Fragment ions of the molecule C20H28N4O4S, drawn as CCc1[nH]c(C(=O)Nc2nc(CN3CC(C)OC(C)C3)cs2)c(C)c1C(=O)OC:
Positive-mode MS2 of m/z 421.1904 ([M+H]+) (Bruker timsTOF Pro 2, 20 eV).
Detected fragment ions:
228.1168 100 C10H18N3OS+
421.1914 43 C20H29N4O4S+
254.0957 18 C11H16N3O2S+
306.0904 7 C14H16N3O3S+
194.0819 6 C10H12NO3+
230.1135 6
